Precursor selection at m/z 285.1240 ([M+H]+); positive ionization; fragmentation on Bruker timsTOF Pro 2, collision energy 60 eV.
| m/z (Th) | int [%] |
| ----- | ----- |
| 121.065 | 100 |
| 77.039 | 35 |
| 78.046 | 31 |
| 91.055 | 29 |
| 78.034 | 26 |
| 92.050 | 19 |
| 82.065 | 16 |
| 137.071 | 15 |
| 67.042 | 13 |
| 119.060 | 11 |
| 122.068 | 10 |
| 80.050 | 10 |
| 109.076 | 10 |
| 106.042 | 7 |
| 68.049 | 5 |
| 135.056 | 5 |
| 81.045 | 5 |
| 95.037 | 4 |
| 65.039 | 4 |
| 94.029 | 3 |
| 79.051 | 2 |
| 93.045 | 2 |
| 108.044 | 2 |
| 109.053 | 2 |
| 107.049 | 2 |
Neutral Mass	284.1161
Precursor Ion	C16H17N2O3+
Formula	C16H16N2O3
Groups	amide; methoxy; benzene ring; pyridine
Smiles	COc1ccc(CC(=O)N2CCOc3ncccc32)cc1
Name	2-(4-methoxyphenyl)-1-{1H,2H,3H-pyrido[2,3-b][1,4]oxazin-1-yl}ethan-1-one
